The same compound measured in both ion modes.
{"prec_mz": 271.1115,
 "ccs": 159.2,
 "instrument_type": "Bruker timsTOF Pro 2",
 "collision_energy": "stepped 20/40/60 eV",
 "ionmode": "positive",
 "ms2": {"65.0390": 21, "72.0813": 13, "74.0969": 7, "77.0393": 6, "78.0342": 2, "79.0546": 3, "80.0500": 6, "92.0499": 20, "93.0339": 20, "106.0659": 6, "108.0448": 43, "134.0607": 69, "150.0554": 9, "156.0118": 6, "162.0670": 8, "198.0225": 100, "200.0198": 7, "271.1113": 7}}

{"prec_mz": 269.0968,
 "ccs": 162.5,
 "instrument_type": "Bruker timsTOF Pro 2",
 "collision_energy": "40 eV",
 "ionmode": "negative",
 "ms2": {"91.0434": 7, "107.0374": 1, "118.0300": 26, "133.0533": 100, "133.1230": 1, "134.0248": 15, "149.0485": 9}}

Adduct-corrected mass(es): 270.1042 from 271.1115 as [M+H]+; 270.1041 from 269.0968 as [M-H]-.
{"formula": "C12H18N2O3S", "fragments": "from the [M+H]+ precursor, 198.0225 C8H8NO3S+; 134.0607 C8H8NO+; 92.0499 C6H6N+; 74.0969 C4H12N+; 72.0813 C4H10N+", "smiles": "CCN(CC)S(=O)(=O)c1ccc(NC(C)=O)cc1"}
